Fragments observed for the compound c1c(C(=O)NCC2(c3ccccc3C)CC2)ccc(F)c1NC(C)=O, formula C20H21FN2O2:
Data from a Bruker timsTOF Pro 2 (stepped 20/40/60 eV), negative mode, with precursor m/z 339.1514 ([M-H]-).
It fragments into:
strong (>30%): 319.1448 [C20H19N2O2-]
medium (5-30%): 187.0534 132.0470 131.0365 [C8H5NO-]
weak (<5%): 339.1529 [C20H20FN2O2-]
CCS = 194.2
